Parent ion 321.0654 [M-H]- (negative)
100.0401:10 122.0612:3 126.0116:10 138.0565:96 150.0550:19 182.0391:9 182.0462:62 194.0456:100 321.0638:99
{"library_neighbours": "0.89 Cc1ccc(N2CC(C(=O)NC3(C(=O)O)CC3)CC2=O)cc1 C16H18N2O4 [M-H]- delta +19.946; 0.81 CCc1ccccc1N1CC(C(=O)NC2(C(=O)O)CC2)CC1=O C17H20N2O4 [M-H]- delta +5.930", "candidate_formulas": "C12H18O8S (+1.4 ppm), C15H15ClN2O4 (+2.0 ppm), C8H17F2N2O7P (-4.6 ppm), C10H15FN4O5S (-6.3 ppm), C8H11F5N4O4 (+8.2 ppm); 86 CHNOPSFCl formulas within 10 ppm", "formula": "C15H15ClN2O4", "precursor_ion": "C15H14ClN2O4-", "fragments": "194.0456 C9H8NO4-, 182.0462 C8H8NO4-, 182.0391 C9H9ClNO-, 150.0550 C8H8NO2-, 138.0565 C7H8NO2-, 126.0116 C6H5ClN-, 100.0401 C4H6NO2-", "smiles": "O=C(NC1(C(=O)O)CC1)C1CC(=O)N(c2ccc(Cl)cc2)C1", "name": "1-[1-(4-chlorophenyl)-5-oxopyrrolidine-3-amido]cyclopropane-1-carboxylic acid", "instrument": "Bruker timsTOF Pro 2", "collision_energy": "20 eV", "ccs": "185.7"}
